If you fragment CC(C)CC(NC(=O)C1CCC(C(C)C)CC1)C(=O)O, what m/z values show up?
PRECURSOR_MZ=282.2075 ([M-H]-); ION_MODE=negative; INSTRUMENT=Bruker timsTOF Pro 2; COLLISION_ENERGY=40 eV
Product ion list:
over 30% at m/z 130.0879 [C6H12NO2-] / 236.2026 [C15H26NO-].
5 to 30% at m/z 168.1388 [C10H18NO-] / 238.2186 [C15H28NO-].
up to 5% at m/z 82.0663 [C5H8N-] / 153.1279 [C10H17O-] / 282.2088 [C16H28NO3-].
